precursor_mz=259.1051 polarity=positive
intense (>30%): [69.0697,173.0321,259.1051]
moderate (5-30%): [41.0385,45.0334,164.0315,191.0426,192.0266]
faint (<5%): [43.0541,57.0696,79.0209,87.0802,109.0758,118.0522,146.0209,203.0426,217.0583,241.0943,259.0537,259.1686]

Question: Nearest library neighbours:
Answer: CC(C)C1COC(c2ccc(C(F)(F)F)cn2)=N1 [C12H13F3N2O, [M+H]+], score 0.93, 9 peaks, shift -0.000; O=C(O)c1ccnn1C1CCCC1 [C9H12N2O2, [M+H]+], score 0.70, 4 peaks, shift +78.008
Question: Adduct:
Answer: [M+H]+
Question: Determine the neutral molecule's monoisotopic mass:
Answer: 258.0980
Question: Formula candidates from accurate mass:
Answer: C12H13F3N2O (-0.7 ppm), C8H19ClN2O5 (-1.6 ppm), C7H19FN4OS2 (-2.4 ppm), C9H20ClFN2OS (+3.6 ppm); 11 CHNOPSFCl formulas within 5 ppm
Question: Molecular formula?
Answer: C12H13F3N2O
Question: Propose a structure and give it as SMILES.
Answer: CC(C)C1COC(c2cc(C(F)(F)F)ccn2)=N1
Question: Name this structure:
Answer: (S)-4-Isopropyl-2-(4-(trifluoromethyl)pyridin-2-yl)-4,5-dihydrooxazole
Question: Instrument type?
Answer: Orbitrap ID-X
Question: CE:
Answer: NCE 20/30/60 merged
